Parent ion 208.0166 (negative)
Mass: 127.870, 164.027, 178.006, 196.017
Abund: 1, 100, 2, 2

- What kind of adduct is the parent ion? [M-H]-
- Give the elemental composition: C10H8ClNO2
- Fragmentation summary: 164.027 C9H7ClN-
- Loss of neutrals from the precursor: CO2 (carbon dioxide) to 164.027
- Candidate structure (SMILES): O=C(O)Cc1cc2cc(Cl)ccc2[nH]1
- Known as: 2-(5-chloro-1H-indol-2-yl)acetic acid
- Instrument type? Orbitrap ID-X
- Which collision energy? NCE 15
